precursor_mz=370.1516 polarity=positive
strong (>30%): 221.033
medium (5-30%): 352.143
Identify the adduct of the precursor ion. [M+Na]+. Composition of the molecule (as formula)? C21H21N3O2. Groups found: amide; benzene ring; pyridine. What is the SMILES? c1cc(C(=O)Nc2ccc(CCCC)cc2)c(=O)[nH]c1-c1ccccn1. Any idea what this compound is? N-(4-butylphenyl)-6-oxo-1,6-dihydro-[2,2'-bipyridine]-5-carboxamide. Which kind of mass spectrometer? Bruker timsTOF Pro 2. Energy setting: 40 eV. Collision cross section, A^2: 205.5.
